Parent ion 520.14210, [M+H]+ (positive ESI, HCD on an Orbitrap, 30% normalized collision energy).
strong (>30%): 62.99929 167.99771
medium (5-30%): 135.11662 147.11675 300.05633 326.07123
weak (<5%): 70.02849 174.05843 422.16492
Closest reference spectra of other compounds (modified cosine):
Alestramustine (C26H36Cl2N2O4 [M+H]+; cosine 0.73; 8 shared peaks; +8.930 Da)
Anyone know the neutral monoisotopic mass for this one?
519.1344
Which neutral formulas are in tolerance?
C23H32Cl2NO6P (+0.8 ppm), C14H28ClFN9O5PS (+0.8 ppm), C21H34Cl2F2NO3PS (+1.2 ppm), C16H29Cl2F2N9S2 (+3.0 ppm); 237 CHNOPSFCl formulas within 5 ppm
What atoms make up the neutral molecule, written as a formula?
C23H32Cl2NO6P
What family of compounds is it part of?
Steroids and steroid derivatives / Estrane steroids
Annotation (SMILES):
C12CCC(OP(=O)(O)O)C1(C)CCC1c3ccc(OC(=O)N(CCCl)CCCl)cc3CCC12
Which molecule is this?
Estramustine phosphate
